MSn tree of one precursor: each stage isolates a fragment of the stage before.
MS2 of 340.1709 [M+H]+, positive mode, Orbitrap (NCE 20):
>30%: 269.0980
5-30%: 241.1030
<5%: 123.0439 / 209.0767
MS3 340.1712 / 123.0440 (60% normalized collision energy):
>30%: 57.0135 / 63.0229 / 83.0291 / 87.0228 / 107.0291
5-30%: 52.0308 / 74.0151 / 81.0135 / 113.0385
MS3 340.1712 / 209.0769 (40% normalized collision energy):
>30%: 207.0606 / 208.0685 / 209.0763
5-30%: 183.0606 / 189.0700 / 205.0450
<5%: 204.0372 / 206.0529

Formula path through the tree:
C21H23FNO2+, minus C14H16FN gives C7H7O2+
C21H23FNO2+, minus C6H13NO2 gives C15H10F+
Question: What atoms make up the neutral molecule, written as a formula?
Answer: C21H22FNO2
Question: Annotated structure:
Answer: COc1ccc2c(c1)C(c1ccc(F)cc1)=C(CN1CCCC1)CO2
